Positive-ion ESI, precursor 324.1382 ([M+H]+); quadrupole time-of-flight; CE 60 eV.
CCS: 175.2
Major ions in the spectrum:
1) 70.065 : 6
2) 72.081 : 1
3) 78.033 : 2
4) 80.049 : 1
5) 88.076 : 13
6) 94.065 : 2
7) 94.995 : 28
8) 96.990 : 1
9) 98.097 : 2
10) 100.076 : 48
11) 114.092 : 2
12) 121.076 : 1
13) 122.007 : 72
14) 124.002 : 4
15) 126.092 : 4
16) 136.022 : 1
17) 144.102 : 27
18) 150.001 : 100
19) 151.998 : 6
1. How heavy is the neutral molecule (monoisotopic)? 323.1304
2. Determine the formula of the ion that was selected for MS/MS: C15H22N3O3S+
3. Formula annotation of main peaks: 150.001 C7H4NOS+; 122.007 C6H4NS+; 100.076 C5H10NO+
4. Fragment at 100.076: C5H10NO+
5. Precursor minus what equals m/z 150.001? C8H18N2O2
6. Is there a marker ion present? 100.076 = methylene-morpholinium
7. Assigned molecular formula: C15H21N3O3S
8. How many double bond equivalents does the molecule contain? 7
9. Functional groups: amide; alcohol; tertiary amine; morpholine; thiophene
10. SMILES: CN(CC(O)CN1CCOCC1)C(=O)c1cc2sccc2[nH]1
